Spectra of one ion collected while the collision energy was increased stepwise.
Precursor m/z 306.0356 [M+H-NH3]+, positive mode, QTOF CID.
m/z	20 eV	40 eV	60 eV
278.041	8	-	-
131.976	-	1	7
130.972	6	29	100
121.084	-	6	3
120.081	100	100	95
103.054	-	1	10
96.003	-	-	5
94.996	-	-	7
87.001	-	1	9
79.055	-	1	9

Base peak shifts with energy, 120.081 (C8H10N+) first, then 130.972 (C5H4ClS+) at the top of the ramp.
Q: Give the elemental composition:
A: C15H15ClN2O2S
Q: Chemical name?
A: 2-[2-(5-chlorothiophen-2-yl)acetamido]-2-phenylpropanamide
Q: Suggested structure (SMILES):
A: CC(NC(=O)Cc1ccc(Cl)s1)(C(N)=O)c1ccccc1
